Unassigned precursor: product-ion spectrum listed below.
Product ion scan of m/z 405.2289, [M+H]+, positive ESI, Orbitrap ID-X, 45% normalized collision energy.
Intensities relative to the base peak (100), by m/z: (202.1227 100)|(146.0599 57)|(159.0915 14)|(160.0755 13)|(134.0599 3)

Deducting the [M+H]+ adduct from the precursor gives 405.2289 - 1.0073 = 404.2216 Da.
Accurate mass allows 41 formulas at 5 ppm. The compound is C24H28N4O2 (+1.0 ppm, 13 rings plus double bonds).
Subformula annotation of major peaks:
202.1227 C13H16NO+, loss of C11H13N3O
160.0755 C10H10NO+, loss of C14H19N3O
159.0915 C10H11N2+, loss of C14H18N2O2
146.0599 C9H8NO+, loss of C15H21N3O
134.0599 C8H8NO+, loss of C16H21N3O
Each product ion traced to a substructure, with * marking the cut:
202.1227 *C(CC(C)C)N1Cc2ccccc2C1=O
160.0755 *CC(*)N1Cc2ccccc2C1=O
159.0915 *CCCc1nc2ccccc2[nH]1
146.0599 *C(*)N1Cc2ccccc2C1=O
This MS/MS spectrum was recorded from CC(C)CC(C(=O)NCCCc1nc2ccccc2[nH]1)N1Cc2ccccc2C1=O, which has the formula C24H28N4O2.
